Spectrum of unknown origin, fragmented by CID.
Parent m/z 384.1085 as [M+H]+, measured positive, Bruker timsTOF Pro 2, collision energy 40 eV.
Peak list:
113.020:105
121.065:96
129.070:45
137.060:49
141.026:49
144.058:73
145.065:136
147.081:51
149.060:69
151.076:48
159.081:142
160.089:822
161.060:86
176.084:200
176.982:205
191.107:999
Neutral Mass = 383.1003
Formula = C18H19F2NO4S
Rdbe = 9
Smiles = c1(C2CCCN2S(=O)(=O)c2ccc(F)c(F)c2)ccc(OC)c(OC)c1
